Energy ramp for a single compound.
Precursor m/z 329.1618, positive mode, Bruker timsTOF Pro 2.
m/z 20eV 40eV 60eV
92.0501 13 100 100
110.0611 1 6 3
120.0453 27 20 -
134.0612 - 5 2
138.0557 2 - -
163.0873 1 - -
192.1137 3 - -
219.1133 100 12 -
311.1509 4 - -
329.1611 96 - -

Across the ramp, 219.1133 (C12H15N2O2+) is the base peak at the low end and 92.0501 (C6H6N+) at the high end.
1. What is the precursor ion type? [M+H]+
2. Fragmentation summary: 219.1133 C12H15N2O2+, 120.0453 C7H6NO+, 92.0501 C6H6N+
3. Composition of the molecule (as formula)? C17H20N4O3
4. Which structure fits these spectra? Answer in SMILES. Cc1cccnc1C(=O)N1CCOC(C)C1c1nc(C2CC2)no1
